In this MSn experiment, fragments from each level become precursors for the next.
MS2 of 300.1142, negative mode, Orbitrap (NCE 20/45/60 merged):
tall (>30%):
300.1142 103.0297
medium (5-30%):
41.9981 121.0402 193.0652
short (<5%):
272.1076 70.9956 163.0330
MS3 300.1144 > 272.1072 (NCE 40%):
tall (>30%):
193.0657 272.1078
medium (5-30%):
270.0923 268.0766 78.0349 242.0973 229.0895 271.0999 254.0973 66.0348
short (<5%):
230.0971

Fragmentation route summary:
C19H14N3O- -(N2)-> C19H14NO-
ADDUCT: [M-H]-
FORMULA: C19H15N3O
SMILES: c1ncccc1C(=O)NN=Cc1ccc2c3c(cccc13)CC2
